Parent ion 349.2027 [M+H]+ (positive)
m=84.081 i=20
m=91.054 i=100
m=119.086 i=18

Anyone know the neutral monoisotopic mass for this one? 348.1950
Top-ranked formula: C21H24N4O
Hydrogen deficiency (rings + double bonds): 12
Write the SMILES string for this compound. CCC(C(=O)N1CCC(Nc2ncccc2C#N)CC1)c1ccccc1
Compound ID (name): 2-{[1-(2-phenylbutanoyl)piperidin-4-yl]amino}pyridine-3-carbonitrile
MS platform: Bruker timsTOF Pro 2
Which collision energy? 40 eV
Collision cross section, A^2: 189.1
